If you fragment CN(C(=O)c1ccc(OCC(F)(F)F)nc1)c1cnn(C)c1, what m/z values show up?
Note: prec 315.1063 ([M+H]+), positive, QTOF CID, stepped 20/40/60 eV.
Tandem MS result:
strong (>30%): 204.028 [C8H5F3NO2+] 315.108 [C13H14F3N4O2+]
medium (5-30%): 93.022 136.038 176.033 [C7H5F3NO+]
weak (<5%): 95.013 101.020 [C2H4F3O+] 107.037 110.072 138.067
Collision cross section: 178.7
